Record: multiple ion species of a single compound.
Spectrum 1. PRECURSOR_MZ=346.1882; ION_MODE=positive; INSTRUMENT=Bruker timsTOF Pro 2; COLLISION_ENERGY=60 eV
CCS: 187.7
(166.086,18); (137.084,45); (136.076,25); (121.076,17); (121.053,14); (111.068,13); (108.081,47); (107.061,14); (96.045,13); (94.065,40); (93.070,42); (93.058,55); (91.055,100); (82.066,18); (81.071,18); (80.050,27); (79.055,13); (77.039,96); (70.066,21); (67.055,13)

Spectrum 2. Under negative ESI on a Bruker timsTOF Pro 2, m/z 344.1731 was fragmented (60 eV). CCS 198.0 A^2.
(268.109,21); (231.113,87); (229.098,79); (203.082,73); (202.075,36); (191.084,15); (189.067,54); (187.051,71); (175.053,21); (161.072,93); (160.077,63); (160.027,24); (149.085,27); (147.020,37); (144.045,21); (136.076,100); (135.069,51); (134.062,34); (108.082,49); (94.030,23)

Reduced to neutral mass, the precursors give 345.1809 from 346.1882 as [M+H]+, 345.1804 from 344.1731 as [M-H]-.
formula: C17H23N5O3
fragments: from the [M-H]- precursor, 231.113 C13H15N2O2-; 229.098 C13H13N2O2-; 203.082 C11H11N2O2-; 161.072 C9H9N2O-; 136.076 C8H10NO-
smiles: COC1CN(C(=O)c2cc(O)nc(C(C)C)c2)CC1c1cn(C)nn1
